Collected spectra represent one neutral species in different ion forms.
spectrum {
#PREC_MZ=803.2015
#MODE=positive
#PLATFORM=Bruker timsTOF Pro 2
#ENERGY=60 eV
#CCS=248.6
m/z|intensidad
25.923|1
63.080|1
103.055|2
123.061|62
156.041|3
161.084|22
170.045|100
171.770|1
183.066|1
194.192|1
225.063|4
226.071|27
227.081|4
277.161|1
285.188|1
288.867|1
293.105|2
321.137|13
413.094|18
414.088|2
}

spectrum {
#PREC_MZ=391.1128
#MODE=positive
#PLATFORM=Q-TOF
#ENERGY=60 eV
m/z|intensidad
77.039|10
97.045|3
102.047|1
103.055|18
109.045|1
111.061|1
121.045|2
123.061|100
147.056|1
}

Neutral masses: 390.1061 from 803.2015 as [2M+Na]+; 390.1055 from 391.1128 as [M+H]+.
Q: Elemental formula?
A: C19H19FN2O4S
Q: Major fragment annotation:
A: from the [2M+Na]+ precursor, 413.094 C19H19FN2NaO4S+; 123.061 C8H8F+
Q: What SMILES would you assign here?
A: COc1ccc(-c2noc(C(C)S(=O)(=O)Cc3ccc(F)cc3C)n2)cc1
